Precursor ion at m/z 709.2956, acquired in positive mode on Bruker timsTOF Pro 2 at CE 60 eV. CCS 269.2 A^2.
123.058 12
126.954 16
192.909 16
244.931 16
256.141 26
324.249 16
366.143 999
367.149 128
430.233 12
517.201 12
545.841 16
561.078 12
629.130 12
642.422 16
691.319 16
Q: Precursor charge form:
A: [2M+Na]+
Q: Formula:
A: C18H21N3O4
Q: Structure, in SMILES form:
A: O=C(CCC(=O)N1CCOCC1)Nc1ccc2oc(C3CC3)nc2c1
